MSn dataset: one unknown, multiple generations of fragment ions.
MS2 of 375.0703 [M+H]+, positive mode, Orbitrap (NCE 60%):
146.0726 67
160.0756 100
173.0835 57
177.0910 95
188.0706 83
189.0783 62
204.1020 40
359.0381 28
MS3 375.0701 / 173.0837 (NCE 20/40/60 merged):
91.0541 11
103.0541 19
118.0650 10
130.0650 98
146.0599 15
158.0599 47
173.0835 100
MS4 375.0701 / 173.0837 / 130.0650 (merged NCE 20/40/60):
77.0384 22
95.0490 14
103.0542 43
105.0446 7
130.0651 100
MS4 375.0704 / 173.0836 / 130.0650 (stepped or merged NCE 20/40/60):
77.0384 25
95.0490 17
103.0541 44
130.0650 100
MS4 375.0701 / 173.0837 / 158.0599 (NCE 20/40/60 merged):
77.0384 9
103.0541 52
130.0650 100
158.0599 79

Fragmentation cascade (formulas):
C18H20BrN2O2+, minus C7H9BrNO gives C11H11NO+, minus C2H3O gives C9H8N+
C18H20BrN2O2+, minus C7H9BrNO gives C11H11NO+, minus C2H3O gives C9H8N+
C18H20BrN2O2+, minus C7H9BrNO gives C11H11NO+, minus CH3 gives C10H8NO+
Question: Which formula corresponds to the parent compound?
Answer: C18H19BrN2O2
Question: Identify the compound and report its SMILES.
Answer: COc1cc2c(cc1OC)C(c1ccc(Br)cc1)=NNC(C)C2
